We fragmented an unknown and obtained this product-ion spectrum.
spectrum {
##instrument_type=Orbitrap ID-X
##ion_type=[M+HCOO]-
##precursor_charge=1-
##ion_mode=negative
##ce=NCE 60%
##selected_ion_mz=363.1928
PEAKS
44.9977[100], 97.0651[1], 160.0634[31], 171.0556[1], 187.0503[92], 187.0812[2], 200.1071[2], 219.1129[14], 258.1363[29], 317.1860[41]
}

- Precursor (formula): C19H27N2O5-
- Give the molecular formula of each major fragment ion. 317.1860 C18H25N2O3-; 219.1129 C12H15N2O2-; 160.0634 C9H8N2O-
- Neutral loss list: CH2O2 (formic acid from the adduct) to 317.1860
- Based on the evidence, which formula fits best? C18H26N2O3
- Structural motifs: amide; lactam; methoxy; benzene ring
- Molecule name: N-[1-(2-METHOXYETHYL)-2-OXO-1,2,3,4-TETRAHYDROQUINOLIN-6-YL]-3,3-DIMETHYLBUTANAMIDE
- SMILES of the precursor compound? CC(C)(C)CC(=O)Nc1ccc2c(c1)CCC(=O)N2CCOC
